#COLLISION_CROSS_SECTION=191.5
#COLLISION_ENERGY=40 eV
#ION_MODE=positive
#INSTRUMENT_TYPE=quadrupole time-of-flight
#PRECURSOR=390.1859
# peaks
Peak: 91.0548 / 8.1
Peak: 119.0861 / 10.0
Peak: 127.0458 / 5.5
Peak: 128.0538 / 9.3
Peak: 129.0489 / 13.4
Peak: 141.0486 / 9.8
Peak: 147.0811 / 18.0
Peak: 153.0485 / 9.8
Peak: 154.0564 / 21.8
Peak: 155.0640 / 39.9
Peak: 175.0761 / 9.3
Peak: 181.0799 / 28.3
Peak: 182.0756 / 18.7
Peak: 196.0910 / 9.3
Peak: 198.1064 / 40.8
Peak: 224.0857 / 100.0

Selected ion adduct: [M+H]+
Molecule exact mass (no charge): 389.1773
Identify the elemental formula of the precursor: C20H28N3O3S+
State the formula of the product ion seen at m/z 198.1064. C9H16N3S+
Formula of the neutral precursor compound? C20H27N3O3S
Top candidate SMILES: CCc1cnc(N2CCN(C(=O)C(Oc3ccccc3)C(C)(C)O)CC2)s1
Molecule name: 1-[4-(5-ethyl-1,3-thiazol-2-yl)piperazin-1-yl]-3-hydroxy-3-methyl-2-phenoxybutan-1-one
